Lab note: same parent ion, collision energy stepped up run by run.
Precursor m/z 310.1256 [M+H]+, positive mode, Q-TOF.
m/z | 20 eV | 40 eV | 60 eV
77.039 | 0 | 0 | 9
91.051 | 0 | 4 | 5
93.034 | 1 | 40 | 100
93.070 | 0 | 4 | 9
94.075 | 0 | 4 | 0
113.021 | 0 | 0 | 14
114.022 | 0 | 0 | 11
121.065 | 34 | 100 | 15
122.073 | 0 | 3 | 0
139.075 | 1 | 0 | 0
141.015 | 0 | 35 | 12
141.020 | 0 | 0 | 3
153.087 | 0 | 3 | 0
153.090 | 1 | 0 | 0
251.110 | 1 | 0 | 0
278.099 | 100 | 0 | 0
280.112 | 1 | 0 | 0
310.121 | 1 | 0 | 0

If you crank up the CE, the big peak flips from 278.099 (C15H14F2NO2+) to 93.034 (C6H5O+).
1. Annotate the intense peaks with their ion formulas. 278.099 C15H14F2NO2+; 141.015 C7H3F2O+; 121.065 C8H9O+; 113.021 C6H3F2+; 93.034 C6H5O+
2. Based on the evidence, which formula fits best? C16H17F2NO3
3. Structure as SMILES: c1ccc(C(=O)NC2C3CCC(C3)C2C(=O)OC)c(F)c1F
